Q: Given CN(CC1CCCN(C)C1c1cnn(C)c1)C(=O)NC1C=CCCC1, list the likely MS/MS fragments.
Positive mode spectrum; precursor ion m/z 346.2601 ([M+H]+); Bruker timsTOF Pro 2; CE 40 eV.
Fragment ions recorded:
MAJOR (above 30% of base peak):
192.1502 [C11H18N3+] / 135.0922 [C8H11N2+] / 95.0607 [C5H7N2+]
MODERATE (5-30%):
180.1499 [C10H18N3+] / 161.1079 [C10H13N2+] / 149.1078 [C9H13N2+] / 110.0965 [C7H12N+] / 108.0806 [C7H10N+] / 96.0814 [C6H10N+]
MINOR (below 5%):
163.1242 [C10H15N2+] / 120.0693 [C7H8N2+] / 107.0721 [C7H9N+] / 106.0652 [C7H8N+] / 94.0655 [C6H8N+] / 83.0613 [C4H7N2+] / 81.0697 [C6H9+] / 79.0547 [C6H7+]
CCS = 190.2
